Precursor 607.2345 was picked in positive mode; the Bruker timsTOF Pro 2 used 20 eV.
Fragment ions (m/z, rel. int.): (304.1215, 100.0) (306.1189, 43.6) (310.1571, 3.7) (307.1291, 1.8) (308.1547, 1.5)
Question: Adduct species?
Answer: [2M+H]+
Question: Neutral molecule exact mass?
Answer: 303.1138
Question: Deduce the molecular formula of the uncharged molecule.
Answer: C16H18ClN3O
Question: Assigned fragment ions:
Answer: 304.1215 C16H19ClN3O+
